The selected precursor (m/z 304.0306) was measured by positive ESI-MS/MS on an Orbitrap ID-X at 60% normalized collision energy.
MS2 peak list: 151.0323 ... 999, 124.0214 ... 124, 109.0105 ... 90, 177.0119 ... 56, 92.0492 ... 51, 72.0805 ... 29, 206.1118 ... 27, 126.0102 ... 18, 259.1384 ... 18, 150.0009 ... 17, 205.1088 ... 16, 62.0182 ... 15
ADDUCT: [M+H]+
FORMULA: C14H10ClN3OS
SMILES: O=C(Nc1nc2ccccc2s1)Nc1ccccc1Cl
